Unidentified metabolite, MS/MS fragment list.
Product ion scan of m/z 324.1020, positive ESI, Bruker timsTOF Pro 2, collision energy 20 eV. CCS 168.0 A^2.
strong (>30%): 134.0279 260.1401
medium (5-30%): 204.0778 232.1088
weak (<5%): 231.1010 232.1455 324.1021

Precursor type [M+H]+; M(neutral) = 324.1020 - 1.0073 = 323.0947 Da.
Got 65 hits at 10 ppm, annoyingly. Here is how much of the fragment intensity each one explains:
C14H17N3O4S +2.3 ppm, 100%
C12H22NO5PS -2.8 ppm, 100%
C13H22ClNO4S -3.4 ppm, 100%
Equal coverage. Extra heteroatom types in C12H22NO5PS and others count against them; C14H17N3O4S stands (+2.3 ppm, RDBE 8).
Diagnostic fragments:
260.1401 C14H18N3O2+, loss of sulfur dioxide (O2S)
232.1455 C13H18N3O+, loss of CO3S
232.1088 C12H14N3O2+, loss of C2H4O2S
204.0778 C10H10N3O2+, loss of C4H8O2S
134.0279 C4H8NO2S+, loss of C10H10N2O2
Explained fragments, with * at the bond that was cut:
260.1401 *CCCN(*)Cc1nc(-c2ccccc2OCC)no1
232.1088 *CN(*)Cc1nc(-c2ccccc2OCC)no1
134.0279 *CN1CCCS1(=O)=O
These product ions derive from c1(-c2noc(CN3CCCS3(=O)=O)n2)ccccc1OCC, molecular formula C14H17N3O4S.
